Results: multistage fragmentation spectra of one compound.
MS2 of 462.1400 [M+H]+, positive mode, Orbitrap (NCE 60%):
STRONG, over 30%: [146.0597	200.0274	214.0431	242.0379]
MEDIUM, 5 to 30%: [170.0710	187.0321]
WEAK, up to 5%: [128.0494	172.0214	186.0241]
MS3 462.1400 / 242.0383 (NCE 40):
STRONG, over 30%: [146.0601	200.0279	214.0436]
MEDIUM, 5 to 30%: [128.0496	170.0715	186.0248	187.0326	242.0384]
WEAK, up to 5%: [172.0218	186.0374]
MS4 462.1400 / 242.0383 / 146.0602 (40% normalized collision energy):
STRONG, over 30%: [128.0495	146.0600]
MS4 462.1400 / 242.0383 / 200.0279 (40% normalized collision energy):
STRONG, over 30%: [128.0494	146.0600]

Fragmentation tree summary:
C24H21FN5O2S+, minus C12H13FN2O gives C12H8N3OS+, minus C3N2S gives C9H8NO+
C24H21FN5O2S+, minus C12H13FN2O gives C12H8N3OS+, minus C2H2O gives C10H6N3S+
- So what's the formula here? C24H20FN5O2S
- Elucidated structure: O=C(CSc1nnc2ccc3ccccc3n12)N1CCC(c2noc3ccc(F)cc23)CC1
